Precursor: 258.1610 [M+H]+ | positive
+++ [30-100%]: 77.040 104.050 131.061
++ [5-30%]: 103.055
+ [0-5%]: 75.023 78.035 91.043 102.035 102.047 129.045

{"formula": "C15H19N3O", "fragments": "131.061 C8H7N2+; 77.040 C6H5+", "diagnostic_ions": "77.040 = phenyl", "smiles": "c1ccc2c(CN3CCOCC3C3CC3)n[nH]c2c1", "instrument": "Bruker timsTOF Pro 2", "collision_energy": "60 eV", "ccs": "159.7"}
